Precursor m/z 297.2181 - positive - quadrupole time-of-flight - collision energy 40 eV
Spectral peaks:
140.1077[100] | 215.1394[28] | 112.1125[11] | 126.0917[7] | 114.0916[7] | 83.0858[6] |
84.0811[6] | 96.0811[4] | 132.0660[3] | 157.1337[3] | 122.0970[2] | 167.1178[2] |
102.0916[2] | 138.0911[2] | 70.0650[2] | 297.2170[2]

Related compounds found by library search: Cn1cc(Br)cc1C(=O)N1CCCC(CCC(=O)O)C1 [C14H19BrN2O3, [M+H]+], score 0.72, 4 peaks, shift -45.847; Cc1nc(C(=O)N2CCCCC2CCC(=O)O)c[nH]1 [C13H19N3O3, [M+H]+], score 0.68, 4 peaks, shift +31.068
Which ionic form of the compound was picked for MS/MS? [M+H]+
Monoisotopic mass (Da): 296.2100
Which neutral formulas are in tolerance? C13H29FN2O4 (-1.1 ppm), C16H28N2O3 (+2.8 ppm), C11H29ClN6O (+5.7 ppm), C10H29N6O2P (+6.3 ppm); 11 CHNOPSFCl formulas within 10 ppm
Molecular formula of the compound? C16H28N2O3
Q: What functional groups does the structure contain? amide; tertiary amine; morpholine; pyrrolidine
Compound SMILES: O=C(COC1CCCCC1)NCC1CN2CCCC2CO1
